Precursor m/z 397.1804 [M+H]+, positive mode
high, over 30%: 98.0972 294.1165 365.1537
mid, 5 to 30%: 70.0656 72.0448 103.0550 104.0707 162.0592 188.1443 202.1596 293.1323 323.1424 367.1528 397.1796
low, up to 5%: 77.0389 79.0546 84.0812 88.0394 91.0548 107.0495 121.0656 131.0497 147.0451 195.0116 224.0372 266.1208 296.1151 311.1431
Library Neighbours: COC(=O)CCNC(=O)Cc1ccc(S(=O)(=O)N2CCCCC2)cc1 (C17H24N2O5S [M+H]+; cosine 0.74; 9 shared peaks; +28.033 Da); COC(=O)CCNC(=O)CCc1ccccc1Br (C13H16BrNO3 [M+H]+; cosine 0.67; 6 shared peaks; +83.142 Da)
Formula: C19H28N2O5S
Fragments: 365.1537 C18H25N2O4S+, 294.1165 C15H20NO3S+, 98.0972 C6H12N+
Rdbe: 7
Smiles: COC(=O)CCNC(=O)CCc1ccc(S(=O)(=O)N2CCCCCC2)cc1
Instrument: Bruker timsTOF Pro 2
Collision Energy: 20/40/60 eV combined
Ccs: 190.6
